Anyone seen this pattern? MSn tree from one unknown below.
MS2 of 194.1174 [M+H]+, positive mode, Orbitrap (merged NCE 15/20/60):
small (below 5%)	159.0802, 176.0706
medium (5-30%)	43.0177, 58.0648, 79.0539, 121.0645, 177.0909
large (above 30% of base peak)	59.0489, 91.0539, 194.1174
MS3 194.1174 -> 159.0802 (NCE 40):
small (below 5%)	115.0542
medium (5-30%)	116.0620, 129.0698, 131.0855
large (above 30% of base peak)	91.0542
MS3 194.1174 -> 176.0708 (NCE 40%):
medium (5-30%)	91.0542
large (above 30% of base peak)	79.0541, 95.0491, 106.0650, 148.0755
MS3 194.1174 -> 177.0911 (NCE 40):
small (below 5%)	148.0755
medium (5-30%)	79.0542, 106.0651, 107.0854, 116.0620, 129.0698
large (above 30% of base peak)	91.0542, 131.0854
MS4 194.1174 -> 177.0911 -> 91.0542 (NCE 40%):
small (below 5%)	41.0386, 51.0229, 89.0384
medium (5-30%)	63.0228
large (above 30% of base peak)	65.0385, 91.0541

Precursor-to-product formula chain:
C11H16NO2+ -(H5NO)-> C11H11O+
C11H16NO2+ -(CH6)-> C10H10NO2+
C11H16NO2+ -(H3N)-> C11H13O2+ -(C4H6O2)-> C7H7+
What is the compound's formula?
C11H15NO2
Which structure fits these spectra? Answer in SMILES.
CC(C)(C(=O)O)C(N)c1ccccc1
Identified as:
3-amino-2,2-dimethyl-3-phenylpropanoic acid
